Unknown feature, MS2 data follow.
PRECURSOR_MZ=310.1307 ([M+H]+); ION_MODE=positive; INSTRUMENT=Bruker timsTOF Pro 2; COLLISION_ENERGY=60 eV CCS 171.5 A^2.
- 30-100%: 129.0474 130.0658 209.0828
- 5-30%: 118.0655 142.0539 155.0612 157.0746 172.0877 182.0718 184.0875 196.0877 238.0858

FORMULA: C16H15N5O2
SMILES: Cc1cn2c3c(=O)n(C)c(=O)n(C)c3nc2n1-c1ccccc1
